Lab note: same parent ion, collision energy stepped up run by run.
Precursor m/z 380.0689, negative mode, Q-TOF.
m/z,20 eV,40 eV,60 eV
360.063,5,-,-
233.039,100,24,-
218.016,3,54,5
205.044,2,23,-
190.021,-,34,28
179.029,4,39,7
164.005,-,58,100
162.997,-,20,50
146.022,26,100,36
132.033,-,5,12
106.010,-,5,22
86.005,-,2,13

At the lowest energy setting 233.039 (C11H9N2O2S-) is the base peak; at the highest, 164.005 (C7H4N2OS-) is.
{"adduct": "[M-H]-", "fragments": "233.039 C11H9N2O2S-; 205.044 C10H9N2OS-; 179.029 C8H7N2OS-; 164.005 C7H4N2OS-; 162.997 C7H3N2OS-; 146.022 C6H3F3N-; 132.033 C7H4N2O-; 106.010 C6HFN-", "formula": "C17H14F3N3O2S", "smiles": "COc1ccc2nc(SC(C)C(=O)Nc3ccc(F)c(F)c3F)[nH]c2c1"}
